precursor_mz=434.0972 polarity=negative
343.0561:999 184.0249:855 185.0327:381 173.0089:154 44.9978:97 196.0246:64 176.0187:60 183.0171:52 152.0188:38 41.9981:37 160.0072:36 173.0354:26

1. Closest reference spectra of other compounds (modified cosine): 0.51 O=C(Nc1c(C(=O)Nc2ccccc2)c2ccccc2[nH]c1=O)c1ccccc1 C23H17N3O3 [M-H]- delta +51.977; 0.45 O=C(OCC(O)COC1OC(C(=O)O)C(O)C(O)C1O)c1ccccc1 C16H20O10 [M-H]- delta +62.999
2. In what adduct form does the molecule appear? [M+HCOO]-
3. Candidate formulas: C19H14F3N3O3 (+0.7 ppm), C14H17F6N3OS (-1.7 ppm), C15H18F6NO2P (+2.7 ppm), C14H25Cl2NO7 (-4.7 ppm), C10H21Cl2F4N5O2 (-4.7 ppm); 74 CHNOPSFCl formulas within 5 ppm
4. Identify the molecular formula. C19H14F3N3O3
5. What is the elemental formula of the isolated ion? C20H15F3N3O5-
6. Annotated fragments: 185.0327 C8H4F3N2-; 183.0171 C8H2F3N2-; 41.9981 CNO-
7. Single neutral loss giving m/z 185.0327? C12H11NO5
8. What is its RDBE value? 13
9. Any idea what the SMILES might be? CN1C(=O)N(c2ccc(C#N)c(C(F)(F)F)c2)C(=O)C1(CO)c1ccccc1
10. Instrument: Orbitrap ID-X
11. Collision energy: NCE 60
